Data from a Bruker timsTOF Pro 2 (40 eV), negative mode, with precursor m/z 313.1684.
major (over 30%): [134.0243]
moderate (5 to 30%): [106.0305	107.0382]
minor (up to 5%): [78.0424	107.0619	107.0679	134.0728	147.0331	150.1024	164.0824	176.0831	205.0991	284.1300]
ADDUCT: [M-H]-
FORMULA: C17H22N4O2
SMILES: CCOc1ccc(NC(=O)CN2Cc3c[nH]nc3C(C)C2)cc1
